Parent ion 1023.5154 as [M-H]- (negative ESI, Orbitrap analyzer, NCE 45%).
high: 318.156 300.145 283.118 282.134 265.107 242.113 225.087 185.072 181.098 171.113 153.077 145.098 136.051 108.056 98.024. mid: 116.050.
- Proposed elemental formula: C50H68N14O10
- Which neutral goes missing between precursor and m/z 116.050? C42H61N13O10
- Molecule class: Amino acids, peptides, and analogues
- What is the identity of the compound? Bremelanotide
- Any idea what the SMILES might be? CCCCC(NC(C)=O)C(=O)NC1CC(=O)NCCCCC(C(=O)O)NC(=O)C(Cc2c[nH]c3ccccc23)NC(=O)C(CCCN=C(N)N)NC(=O)C(Cc2ccccc2)NC(=O)C(Cc2cnc[nH]2)NC1=O
